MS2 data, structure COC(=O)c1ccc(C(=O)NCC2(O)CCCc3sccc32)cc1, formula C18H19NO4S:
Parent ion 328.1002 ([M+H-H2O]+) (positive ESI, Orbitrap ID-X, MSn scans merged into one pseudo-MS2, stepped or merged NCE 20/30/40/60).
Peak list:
63.0228 167
74.0149 177 C6H2+
75.0229 726 C6H3+
77.0385 157 C6H5+
103.0177 532 C7H3O+
119.0127 535 C7H3O2+
120.0205 274 C7H4O2+
135.0440 234 C8H7O2+
149.0418 299 C9H9S+
163.0390 999 C9H7O3+
328.1003 382 C18H18NO3S+
